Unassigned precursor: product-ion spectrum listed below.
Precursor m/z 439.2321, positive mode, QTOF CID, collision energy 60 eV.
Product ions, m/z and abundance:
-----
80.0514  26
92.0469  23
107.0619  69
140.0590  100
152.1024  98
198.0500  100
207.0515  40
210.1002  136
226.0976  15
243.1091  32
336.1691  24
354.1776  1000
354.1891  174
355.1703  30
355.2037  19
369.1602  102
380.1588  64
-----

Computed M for [M+Na]+: 439.2321 - 22.9892 = 416.2429
Formula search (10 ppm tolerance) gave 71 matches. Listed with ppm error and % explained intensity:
C22H32N4O4 +1.3 ppm, 95%
C20H34F2N4OS +1.8 ppm, 93%
C16H33N8O3P +3.7 ppm, 88%
C23H33FN4S +4.5 ppm, 89%
C20H29FN8O -4.7 ppm, 89%
We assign C22H32N4O4, which fits the MS/MS peaks best (+1.3 ppm; RDBE = 9).
How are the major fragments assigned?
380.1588 C19H23N3NaO4+, loss of C3H9N
354.1776 C18H25N3NaO3+, loss of C4H7NO
107.0619 C6H7N2+, loss of C16H25N2NaO4
Parts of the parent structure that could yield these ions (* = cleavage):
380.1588 *C(=O)N1CCCC(C(=O)Nc2cccc(OCC(=O)N3CCCC3)c2)C1
354.1776 *N1CCCC(C(=O)Nc2cccc(OCC(=O)N3CCCC3)c2)C1
Our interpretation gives N3-{3-[2-oxo-2-(pyrrolidin-1-yl)ethoxy]phenyl}-N1-(propan-2-yl)piperidine-1,3-dicarboxamide (C22H32N4O4): CC(C)NC(=O)N1CCCC(C(=O)Nc2cccc(OCC(=O)N3CCCC3)c2)C1
